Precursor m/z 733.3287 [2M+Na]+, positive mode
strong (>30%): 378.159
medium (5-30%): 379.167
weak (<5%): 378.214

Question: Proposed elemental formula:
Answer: C20H22FN3O2
Question: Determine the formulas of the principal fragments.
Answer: 378.159 C20H22FN3NaO2+
Question: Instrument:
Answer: Bruker timsTOF Pro 2
Question: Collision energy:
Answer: 60 eV
Question: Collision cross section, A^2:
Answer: 280.3
